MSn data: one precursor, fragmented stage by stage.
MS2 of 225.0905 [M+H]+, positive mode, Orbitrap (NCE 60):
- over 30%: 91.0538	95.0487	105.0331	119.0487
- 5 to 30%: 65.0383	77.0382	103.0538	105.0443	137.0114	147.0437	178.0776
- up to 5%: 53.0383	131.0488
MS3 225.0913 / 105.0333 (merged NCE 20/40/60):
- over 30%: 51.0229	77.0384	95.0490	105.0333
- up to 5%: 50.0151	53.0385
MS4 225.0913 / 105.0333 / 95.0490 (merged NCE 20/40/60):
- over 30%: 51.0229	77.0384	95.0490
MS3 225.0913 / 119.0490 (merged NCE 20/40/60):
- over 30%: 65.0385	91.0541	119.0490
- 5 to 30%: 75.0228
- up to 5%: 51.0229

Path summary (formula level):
C15H13O2+, minus C8H8O gives C7H5O+
C15H13O2+, minus C7H6O gives C8H7O+
What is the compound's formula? C15H12O2. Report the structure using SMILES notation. O=C(C=Cc1ccc(O)cc1)c1ccccc1. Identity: 4-Hydroxychalcone.
